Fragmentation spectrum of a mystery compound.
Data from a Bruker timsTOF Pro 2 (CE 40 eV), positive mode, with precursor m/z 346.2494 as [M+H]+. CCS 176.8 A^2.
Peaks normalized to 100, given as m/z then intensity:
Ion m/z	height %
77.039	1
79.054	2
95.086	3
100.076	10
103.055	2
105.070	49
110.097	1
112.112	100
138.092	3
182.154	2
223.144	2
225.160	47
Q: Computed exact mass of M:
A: 345.2416
Q: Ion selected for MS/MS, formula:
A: C20H32N3O2+
Q: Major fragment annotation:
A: 225.160 C12H21N2O2+; 112.112 C7H14N+; 105.070 C8H9+; 100.076 C5H10NO+
Q: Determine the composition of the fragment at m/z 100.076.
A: C5H10NO+
Q: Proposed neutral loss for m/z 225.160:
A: C8H11N
Q: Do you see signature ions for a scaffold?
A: 100.076 = methylene-morpholinium
Q: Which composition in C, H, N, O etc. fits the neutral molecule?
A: C20H31N3O2
Q: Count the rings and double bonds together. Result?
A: 7
Q: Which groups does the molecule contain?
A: tertiary amine, urea, benzene ring, piperidine, morpholine
Q: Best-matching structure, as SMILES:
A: Cc1ccccc1CNC(=O)N1CCC(CCN2CCOCC2)CC1
